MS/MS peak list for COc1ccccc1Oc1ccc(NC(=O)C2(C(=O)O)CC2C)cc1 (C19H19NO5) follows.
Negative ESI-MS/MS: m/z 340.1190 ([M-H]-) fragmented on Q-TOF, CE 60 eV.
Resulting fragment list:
**Major (over 30%)** 107.0371; 134.0247
**Moderate (5 to 30%)** 78.0339; 106.0286; 108.0205
**Minor (up to 5%)** 109.0292; 118.0290; 170.0599; 199.0624; 226.0506
CCS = 202.6
